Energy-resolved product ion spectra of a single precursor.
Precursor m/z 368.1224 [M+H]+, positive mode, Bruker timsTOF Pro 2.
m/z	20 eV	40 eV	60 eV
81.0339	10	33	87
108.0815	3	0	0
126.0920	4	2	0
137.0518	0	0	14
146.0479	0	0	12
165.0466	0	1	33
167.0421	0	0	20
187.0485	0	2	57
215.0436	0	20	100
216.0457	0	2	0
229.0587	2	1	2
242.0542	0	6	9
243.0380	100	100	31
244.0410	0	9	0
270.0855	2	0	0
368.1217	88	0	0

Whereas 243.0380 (C10H6F3N2O2+) is the most intense fragment under gentle conditions, 215.0436 (C9H6F3N2O+) prevails under harsh ones.
{"fragments": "243.0380 C10H6F3N2O2+, 215.0436 C9H6F3N2O+, 187.0485 C8H6F3N2+, 146.0479 C8H6N2O+, 81.0339 C5H5O+", "formula": "C17H16F3N3O3", "smiles": "CCN(Cc1ccoc1)C(=O)c1ccc2[nH]c(=O)n(CC(F)(F)F)c2c1"}
